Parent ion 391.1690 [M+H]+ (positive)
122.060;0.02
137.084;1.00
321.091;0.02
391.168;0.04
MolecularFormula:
C20H26N2O4S
Give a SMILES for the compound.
CCC(C)(C)NC(=O)c1ccc(S(=O)(=O)N(C)c2ccccc2OC)cc1
MS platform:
Bruker timsTOF Pro 2
Energy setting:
20 eV
Collision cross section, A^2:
199.4
